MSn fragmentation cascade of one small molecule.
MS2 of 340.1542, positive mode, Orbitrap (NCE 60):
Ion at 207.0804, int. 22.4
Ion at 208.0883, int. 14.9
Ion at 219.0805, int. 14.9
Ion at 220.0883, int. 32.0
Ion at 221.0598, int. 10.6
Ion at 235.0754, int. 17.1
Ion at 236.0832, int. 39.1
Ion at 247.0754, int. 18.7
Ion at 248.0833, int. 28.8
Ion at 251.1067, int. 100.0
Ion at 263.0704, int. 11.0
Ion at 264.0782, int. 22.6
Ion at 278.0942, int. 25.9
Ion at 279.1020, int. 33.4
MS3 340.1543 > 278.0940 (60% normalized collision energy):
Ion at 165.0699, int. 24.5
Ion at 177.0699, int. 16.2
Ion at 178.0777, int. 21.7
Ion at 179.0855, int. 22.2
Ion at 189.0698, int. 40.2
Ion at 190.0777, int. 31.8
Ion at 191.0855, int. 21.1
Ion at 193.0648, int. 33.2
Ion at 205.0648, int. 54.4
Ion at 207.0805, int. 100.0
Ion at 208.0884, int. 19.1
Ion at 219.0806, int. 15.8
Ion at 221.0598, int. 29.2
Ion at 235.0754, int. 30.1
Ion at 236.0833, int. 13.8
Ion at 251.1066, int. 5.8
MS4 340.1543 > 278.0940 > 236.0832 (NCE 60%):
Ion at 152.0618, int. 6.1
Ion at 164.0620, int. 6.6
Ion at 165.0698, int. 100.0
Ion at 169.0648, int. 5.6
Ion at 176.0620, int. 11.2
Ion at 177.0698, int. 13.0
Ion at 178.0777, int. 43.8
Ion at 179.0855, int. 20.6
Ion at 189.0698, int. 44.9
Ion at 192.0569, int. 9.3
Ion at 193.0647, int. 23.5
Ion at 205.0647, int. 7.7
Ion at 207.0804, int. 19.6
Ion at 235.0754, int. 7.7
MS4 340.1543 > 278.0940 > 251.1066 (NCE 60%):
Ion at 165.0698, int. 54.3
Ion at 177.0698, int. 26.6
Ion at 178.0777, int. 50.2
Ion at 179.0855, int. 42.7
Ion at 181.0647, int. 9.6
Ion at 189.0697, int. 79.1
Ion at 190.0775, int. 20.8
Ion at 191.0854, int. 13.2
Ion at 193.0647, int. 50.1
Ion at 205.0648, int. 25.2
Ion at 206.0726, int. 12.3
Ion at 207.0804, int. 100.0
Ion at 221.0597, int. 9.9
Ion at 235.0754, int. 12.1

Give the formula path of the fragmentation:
C20H22NO4+ -(C2H8NO)-> C18H14O3+ -(C2H2O)-> C16H12O2+
Precursor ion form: [M+H]+. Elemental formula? C20H21NO4. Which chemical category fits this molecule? Alkaloids and derivatives / Aporphines. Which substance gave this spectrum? L-dicentrine. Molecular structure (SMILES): C1Oc2cc3c4c(c2O1)-c1cc(OC)c(OC)cc1CC4N(C)CC3.
